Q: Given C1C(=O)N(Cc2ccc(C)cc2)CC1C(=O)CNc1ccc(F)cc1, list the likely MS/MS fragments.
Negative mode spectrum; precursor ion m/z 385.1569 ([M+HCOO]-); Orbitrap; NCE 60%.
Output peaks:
ions = [(41.003, 51, "C2HO-"), (41.998, 373, "CNO-"), (44.998, 999), (69.034, 71, "C4H5O-"), (120.026, 53), (150.036, 59, "C8H5FNO-"), (166.067, 148, "C9H9FNO-"), (174.093, 210, "C11H12NO-"), (178.067, 293, "C10H9FNO-"), (216.103, 50, "C13H14NO2-"), (220.078, 48, "C12H11FNO2-"), (339.152, 45, "C20H20FN2O2-")]
